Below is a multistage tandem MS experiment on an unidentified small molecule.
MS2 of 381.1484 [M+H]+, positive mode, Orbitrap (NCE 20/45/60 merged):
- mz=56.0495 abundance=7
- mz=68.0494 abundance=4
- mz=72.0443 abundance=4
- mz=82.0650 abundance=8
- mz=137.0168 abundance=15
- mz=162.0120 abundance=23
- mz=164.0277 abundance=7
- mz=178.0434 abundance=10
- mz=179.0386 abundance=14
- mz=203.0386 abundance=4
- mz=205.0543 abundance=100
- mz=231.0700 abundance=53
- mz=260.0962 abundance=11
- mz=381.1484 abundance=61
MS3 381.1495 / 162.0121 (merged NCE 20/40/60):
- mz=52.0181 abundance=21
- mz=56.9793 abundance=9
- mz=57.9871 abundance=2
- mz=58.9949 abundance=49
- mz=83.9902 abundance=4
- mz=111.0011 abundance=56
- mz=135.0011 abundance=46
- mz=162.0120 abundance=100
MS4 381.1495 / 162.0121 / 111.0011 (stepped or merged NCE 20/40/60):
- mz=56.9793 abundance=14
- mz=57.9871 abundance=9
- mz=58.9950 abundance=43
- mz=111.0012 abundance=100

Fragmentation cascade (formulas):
C19H21N6OS+, minus C12H17N3O gives C7H4N3S+, minus C3HN gives C4H3N2S+
Q: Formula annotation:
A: C19H20N6OS
Q: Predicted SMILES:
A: O=C(CN1CCN(c2ccnc(-c3nccs3)n2)CC1)Nc1ccccc1
